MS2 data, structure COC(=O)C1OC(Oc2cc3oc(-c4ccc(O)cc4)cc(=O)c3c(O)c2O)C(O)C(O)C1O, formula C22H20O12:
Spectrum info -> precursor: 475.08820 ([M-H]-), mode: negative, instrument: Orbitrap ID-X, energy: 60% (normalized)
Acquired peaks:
strong (>30%): 284.03342
medium (5-30%): 136.98811 200.04823 212.04835 227.03552 228.04343 283.02594 285.04135
